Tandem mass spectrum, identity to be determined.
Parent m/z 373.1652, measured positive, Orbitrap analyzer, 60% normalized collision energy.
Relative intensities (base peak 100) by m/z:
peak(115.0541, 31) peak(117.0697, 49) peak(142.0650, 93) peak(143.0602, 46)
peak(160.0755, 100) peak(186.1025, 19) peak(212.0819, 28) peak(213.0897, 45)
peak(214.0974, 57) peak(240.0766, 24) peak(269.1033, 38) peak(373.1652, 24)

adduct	[M+H]+
neutral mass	372.1586
precursor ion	C22H21N4O2+
fragments	269.1033 C14H13N4O2+; 214.0974 C12H12N3O+; 160.0755 C10H10NO+; 142.0650 C10H8N+; 117.0697 C9H9+
formula	C22H20N4O2
rdbe	15
groups	amide, benzene ring, pyridine, pyrimidine
smiles	Cc1ccc2nc3c(cc(C(=O)N4CCc5ccccc5C4)n3C)c(=O)n2c1
